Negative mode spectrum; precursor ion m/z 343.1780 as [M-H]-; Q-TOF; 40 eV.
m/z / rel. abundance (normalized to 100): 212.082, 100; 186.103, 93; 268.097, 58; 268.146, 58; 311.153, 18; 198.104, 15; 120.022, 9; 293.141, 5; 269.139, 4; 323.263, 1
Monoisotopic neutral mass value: 344.1848
What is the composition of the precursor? C18H23N4O3-
Which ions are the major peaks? 268.146 C16H18N3O-; 212.082 C12H10N3O-; 186.103 C11H12N3-
Give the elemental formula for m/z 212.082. C12H10N3O-
Loss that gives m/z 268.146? C2H5NO2
Assigned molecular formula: C18H24N4O3
Unsaturation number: 9
Substructures: amide, methoxy, carbamate, benzene ring, pyrazole
Candidate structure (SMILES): COC(=O)NC(C(=O)Nc1cc(-c2cc(C)cc(C)c2)n[nH]1)C(C)C
